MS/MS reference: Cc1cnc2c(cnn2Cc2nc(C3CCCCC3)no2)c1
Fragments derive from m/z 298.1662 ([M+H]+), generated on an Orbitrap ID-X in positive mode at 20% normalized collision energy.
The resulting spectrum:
strong (>30%): 146.071 [C8H8N3+]
medium (5-30%): 125.107 [C7H13N2+] 298.167 [C16H20N5O+] 174.066 216.088 [C10H10N5O+]
weak (<5%): 137.107 [C8H13N2+] 134.071 [C7H8N3+] 83.085 [C6H11+]
